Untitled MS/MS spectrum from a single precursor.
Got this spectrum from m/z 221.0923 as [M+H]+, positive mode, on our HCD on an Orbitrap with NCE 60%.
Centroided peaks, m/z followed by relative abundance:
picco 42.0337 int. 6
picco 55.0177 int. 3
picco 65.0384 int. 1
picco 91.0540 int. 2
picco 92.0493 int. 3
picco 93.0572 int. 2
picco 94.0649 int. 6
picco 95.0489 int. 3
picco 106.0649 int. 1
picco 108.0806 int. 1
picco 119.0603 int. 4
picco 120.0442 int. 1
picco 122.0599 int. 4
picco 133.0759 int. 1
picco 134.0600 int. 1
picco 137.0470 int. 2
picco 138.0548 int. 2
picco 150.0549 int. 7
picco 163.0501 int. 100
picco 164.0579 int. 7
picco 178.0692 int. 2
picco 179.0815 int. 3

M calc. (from [M+H]+): 221.0923 - 1.0073 = 220.0850 Da
Against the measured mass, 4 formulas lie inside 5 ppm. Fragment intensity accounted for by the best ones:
C11H12N2O3 +1.1 ppm, 99%
C9H14F2N2S +2.0 ppm, 14%
C8H13FN2O4 -4.1 ppm, 14%
C6H13ClN6O +4.9 ppm, 15%
Assigning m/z 119.0603 as C7H7N2+ works for C11H12N2O3; the same peak has no subformula in C6H13ClN6O.
Going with C11H12N2O3 here - most fragments fit it, +1.1 ppm off, RDBE 7.
Sub-formulas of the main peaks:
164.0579 C8H8N2O2+, loss of C3H5O
163.0501 C8H7N2O2+, loss of C3H6O
150.0549 C8H8NO2+, loss of C3H5NO
94.0649 C6H8N+, loss of C5H5NO3
42.0337 C2H4N+, loss of C9H9NO3
Substructure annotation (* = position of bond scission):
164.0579 *Nc1cc(C(=O)O)ccc1N(*)C
163.0501 *Nc1cc(C(=O)O)ccc1N(*)C
150.0549 *c1cc(C(=O)O)ccc1N(*)C
Formula C11H12N2O3 - structure CN1CCC(=O)Nc2cc(C(=O)O)ccc21.
